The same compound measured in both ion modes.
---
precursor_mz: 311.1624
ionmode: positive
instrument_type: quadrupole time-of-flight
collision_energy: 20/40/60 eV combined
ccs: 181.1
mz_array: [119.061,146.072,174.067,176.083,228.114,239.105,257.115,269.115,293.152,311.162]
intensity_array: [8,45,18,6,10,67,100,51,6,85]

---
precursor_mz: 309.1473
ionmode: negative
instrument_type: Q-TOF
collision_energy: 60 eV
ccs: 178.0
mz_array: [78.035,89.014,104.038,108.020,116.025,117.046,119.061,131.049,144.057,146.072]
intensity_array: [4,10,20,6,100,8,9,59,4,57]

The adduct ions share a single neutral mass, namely 310.1551 from 311.1624 as [M+H]+, 310.1546 from 309.1473 as [M-H]-.
formula: C16H18N6O
fragments: from the [M-H]- precursor, 146.072 C8H8N3-; 119.061 C7H7N2-; 116.025 C6H2N3-; 104.038 C6H4N2-; 89.014 C5HN2-
smiles: Cc1cc(C(=O)Nc2ccnn2CC2CC2)c2cnn(C)c2n1
name: N-[1-(cyclopropylmethyl)-1H-pyrazol-5-yl]-1,6-dimethyl-1H-pyrazolo[3,4-b]pyridine-4-carboxamide
